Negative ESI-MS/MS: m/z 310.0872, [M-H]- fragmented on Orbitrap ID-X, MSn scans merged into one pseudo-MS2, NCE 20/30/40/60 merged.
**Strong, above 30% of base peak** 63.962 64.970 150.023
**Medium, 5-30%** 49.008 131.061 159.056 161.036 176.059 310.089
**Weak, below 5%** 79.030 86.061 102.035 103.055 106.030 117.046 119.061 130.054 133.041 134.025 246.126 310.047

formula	C13H17N3O4S
fragments	150.023 C4H8NO3S-, 64.970 HO2S-, 63.962 O2S-
smiles	Cc1[nH]nc(-c2ccc(S(=O)(=O)N3CCOCC3)o2)c1C
name	4-{[5-(3,4-DIMETHYL-1H-PYRAZOL-5-YL)FURAN-2-YL]SULFONYL}MORPHOLINE
